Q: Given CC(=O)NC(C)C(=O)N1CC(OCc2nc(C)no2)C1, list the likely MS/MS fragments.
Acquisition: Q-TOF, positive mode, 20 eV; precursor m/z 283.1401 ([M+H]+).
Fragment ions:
86.0605=22  114.0572=19  114.1012=15  115.1075=8  141.0670=7  152.0810=7  170.0925=27  180.0761=8  198.0904=6  283.1401=100
